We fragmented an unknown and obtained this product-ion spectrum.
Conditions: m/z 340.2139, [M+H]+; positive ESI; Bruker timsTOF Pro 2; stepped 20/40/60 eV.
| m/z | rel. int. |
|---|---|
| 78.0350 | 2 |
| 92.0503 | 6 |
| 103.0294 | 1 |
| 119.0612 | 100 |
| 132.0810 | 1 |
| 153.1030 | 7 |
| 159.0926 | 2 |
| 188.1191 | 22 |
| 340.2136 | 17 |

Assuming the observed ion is [M+H]+, M is 340.2139 - 1.0073 = 339.2066 Da.
Only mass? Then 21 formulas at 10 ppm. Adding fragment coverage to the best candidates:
C16H26FN5O2 -1.3 ppm, 100%
C19H25N5O +2.1 ppm, 100%
C17H30N3O2P -2.8 ppm, 100%
Tie-break: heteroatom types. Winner C19H25N5O (+2.1 ppm, RDBE 10); runner-up C16H26FN5O2 needs more element kinds.
Formulas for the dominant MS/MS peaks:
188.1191 C11H14N3+, loss of C8H12N2O
153.1030 C8H13N2O+, loss of C11H13N3
119.0612 C7H7N2+, loss of C12H19N3O
92.0503 C6H6N+, loss of C13H20N4O
Rough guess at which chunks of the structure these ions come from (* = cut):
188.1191 *C1CCN(Cc2cc(C#N)n(C)c2)C1
153.1030 *Oc1ccnc(CN(C)C)c1
119.0612 *Cc1cc(C#N)n(C)c1
Matched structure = 4-{[3-({2-[(dimethylamino)methyl]pyridin-4-yl}oxy)pyrrolidin-1-yl]methyl}-1-methyl-1H-pyrrole-2-carbonitrile, C19H25N5O, CN(C)Cc1cc(OC2CCN(Cc3cc(C#N)n(C)c3)C2)ccn1
